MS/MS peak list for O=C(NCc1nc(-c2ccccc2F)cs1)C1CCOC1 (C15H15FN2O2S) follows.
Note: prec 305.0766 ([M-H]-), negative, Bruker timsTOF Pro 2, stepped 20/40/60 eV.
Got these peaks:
81.976 335 C3NS-
158.006 999 C9H4NS-
178.013 495 C9H5FNS-
305.078 443 C15H14FN2O2S-
Collision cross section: 175.5
